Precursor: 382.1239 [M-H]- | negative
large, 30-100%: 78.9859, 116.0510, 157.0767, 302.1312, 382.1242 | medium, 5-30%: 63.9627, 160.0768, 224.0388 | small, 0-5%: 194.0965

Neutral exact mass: 383.1304
Formula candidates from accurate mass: C28H17NO (+0.4 ppm), C20H21N3O3S (+2.1 ppm), C17H19F6NO2 (-2.1 ppm), C18H23F2N3S2 (+2.7 ppm), C8H21F4N9S2 (+3.7 ppm); 112 CHNOPSFCl formulas within 10 ppm
Elemental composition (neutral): C20H21N3O3S
Identify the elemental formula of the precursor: C20H20N3O3S-
Major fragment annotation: 302.1312 C19H16N3O-; 224.0388 C10H10NO3S-; 157.0767 C10H9N2-; 116.0510 C8H6N-; 78.9859 CH3O2S-
Q: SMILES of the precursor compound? Cc1cc(C(=O)NCc2ccc(CS(C)(=O)=O)cc2)nn1-c1ccccc1
Instrument: Bruker timsTOF Pro 2
Collision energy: 20 eV
CCS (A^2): 198.9
